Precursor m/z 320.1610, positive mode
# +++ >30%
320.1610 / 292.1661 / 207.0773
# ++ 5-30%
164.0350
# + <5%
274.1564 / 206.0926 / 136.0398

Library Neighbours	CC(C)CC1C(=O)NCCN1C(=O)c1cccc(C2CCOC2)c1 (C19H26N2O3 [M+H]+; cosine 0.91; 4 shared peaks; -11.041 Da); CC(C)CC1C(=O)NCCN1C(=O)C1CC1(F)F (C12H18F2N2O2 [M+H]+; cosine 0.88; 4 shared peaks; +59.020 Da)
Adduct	[M+H]+
Candidate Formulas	C8H23ClFN7O3 (+0.7 ppm), C16H21N3O4 (+1.6 ppm), C10H22N7O3P (+4.9 ppm); 30 CHNOPSFCl formulas within 10 ppm
Formula	C16H21N3O4
Fragments	292.1661 C15H22N3O3+; 207.0773 C10H11N2O3+; 206.0926 C10H12N3O2+; 164.0350 C8H6NO3+; 136.0398 C7H6NO2+
Smiles	CC(C)CC1C(=O)NCCN1C(=O)c1ccc2c(n1)OCCO2
Instrument	Bruker timsTOF Pro 2
Collision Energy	20 eV
Ccs	175.6
